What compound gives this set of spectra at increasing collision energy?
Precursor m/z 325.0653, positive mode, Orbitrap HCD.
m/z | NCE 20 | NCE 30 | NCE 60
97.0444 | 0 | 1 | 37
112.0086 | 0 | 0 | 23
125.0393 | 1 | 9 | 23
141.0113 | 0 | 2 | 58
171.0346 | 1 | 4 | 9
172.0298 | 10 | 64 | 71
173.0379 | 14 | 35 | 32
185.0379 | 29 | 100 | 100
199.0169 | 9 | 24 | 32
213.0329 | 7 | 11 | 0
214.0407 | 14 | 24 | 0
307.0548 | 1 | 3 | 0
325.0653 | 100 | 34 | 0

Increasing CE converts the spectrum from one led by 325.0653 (C14H14FN2O4S+) to one led by 185.0379 (C7H9N2O2S+).
ADDUCT: [M+H]+
FORMULA: C14H13FN2O4S
SMILES: O=C(OC)c1sc(NC(=O)COc2ccccc2F)nc1C
